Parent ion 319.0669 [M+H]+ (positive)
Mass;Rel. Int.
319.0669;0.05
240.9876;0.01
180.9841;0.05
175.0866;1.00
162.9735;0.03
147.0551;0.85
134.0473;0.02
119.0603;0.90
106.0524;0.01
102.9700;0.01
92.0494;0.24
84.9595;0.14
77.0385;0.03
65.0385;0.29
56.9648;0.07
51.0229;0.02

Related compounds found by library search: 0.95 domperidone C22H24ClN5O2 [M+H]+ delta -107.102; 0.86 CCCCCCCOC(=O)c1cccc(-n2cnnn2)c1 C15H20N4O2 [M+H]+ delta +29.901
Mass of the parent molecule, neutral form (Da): 318.0594
So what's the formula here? C16H15ClN2OS
Elemental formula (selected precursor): C16H16ClN2OS+
Any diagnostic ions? 77.0385 = phenyl
What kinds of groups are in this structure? thioether; benzene ring; imidazole; aryl chloride
Report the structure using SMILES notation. O=c1[nH]c2ccccc2n1CCCSc1ccc(Cl)cc1
MS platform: Orbitrap ID-X, MSn scans merged into one pseudo-MS2
Energy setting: stepped or merged NCE 20/30/40/60
